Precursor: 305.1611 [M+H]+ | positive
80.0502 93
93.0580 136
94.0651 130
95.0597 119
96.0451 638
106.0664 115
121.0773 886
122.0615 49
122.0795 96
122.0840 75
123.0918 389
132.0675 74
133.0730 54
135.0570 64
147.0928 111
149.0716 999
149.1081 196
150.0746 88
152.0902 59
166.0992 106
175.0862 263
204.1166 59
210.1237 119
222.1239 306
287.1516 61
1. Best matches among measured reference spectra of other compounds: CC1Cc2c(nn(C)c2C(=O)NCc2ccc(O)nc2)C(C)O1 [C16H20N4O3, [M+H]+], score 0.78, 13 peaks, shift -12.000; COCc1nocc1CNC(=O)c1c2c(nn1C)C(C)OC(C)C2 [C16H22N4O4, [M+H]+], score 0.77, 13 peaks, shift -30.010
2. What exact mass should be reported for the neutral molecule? 304.1535
3. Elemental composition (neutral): C15H20N4O3
4. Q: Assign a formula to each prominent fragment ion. 222.1239 C11H16N3O2+; 149.0716 C8H9N2O+; 123.0918 C7H11N2+; 121.0773 C7H9N2+; 96.0451 C5H6NO+
5. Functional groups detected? amide, pyrazole
6. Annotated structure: Cc1cc(CNC(=O)c2c3c(nn2C)C(C)OC(C)C3)on1
7. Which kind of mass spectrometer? Bruker timsTOF Pro 2
8. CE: 40 eV
9. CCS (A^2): 175.9
